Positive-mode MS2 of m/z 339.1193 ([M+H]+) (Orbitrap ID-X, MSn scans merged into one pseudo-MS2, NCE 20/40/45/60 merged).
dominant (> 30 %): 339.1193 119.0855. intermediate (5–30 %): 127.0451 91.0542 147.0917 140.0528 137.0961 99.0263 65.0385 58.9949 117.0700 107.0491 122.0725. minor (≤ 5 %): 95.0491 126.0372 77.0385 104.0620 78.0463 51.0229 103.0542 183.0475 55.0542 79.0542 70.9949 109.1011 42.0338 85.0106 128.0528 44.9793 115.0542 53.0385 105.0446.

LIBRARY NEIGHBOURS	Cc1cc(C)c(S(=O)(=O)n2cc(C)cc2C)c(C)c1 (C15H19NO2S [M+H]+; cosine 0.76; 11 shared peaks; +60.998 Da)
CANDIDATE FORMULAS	C16H22N2O2S2 (-0.7 ppm), C12H19FN2O8 (-1.5 ppm), C24H18S (-2.7 ppm), C9H19FN8OS2 (+3.8 ppm); 40 CHNOPSFCl formulas within 5 ppm
FORMULA	C16H22N2O2S2
DIAGNOSTIC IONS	77.0385 = phenyl
GROUPS	sulfonamide; benzene ring; thiazole
SMILES	Cc1nc(C)c(CCNS(=O)(=O)c2cc(C)c(C)cc2C)s1
